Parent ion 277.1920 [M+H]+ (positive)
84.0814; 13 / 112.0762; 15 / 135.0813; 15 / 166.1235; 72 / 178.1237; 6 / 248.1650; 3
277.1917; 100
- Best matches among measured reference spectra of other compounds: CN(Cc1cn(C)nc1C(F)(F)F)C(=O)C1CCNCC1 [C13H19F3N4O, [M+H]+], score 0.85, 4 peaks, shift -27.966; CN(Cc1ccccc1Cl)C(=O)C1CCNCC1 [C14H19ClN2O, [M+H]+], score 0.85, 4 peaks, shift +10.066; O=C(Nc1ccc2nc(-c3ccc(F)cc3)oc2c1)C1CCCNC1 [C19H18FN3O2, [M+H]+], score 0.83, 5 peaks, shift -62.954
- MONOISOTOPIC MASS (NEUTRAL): 276.1838
- Which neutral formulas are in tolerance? C13H25FN2O3 (-0.7 ppm), C16H24N2O2 (+3.4 ppm), C11H25ClN6 (+6.5 ppm), C13H28N2O2S (-8.8 ppm); 9 CHNOPSFCl formulas within 10 ppm
- Which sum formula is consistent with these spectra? C16H24N2O2
- Annotated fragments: 178.1237 C11H16NO+, 166.1235 C10H16NO+, 135.0813 C9H11O+, 112.0762 C6H10NO+, 84.0814 C5H10N+
- Can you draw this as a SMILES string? COc1ccccc1CCN(C)C(=O)C1(C)CCNC1
- Which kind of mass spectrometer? Bruker timsTOF Pro 2
- Which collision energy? 20 eV
- CCS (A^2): 163.2
